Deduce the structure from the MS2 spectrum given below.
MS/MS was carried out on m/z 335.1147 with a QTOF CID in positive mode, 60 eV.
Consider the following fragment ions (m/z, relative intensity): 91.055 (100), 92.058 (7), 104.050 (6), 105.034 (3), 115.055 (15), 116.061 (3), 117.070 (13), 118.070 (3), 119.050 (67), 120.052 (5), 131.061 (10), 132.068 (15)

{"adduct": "[M+H]+", "neutral_mass": "334.1066", "precursor_ion": "C18H15N4O3+", "fragments": "132.068 C8H8N2+, 131.061 C8H7N2+, 91.055 C7H7+", "formula": "C18H14N4O3", "rdbe": "14", "groups": "benzene ring", "smiles": "Cc1cccc(-c2nnc(COc3cccc(-c4nnco4)c3)o2)c1"}
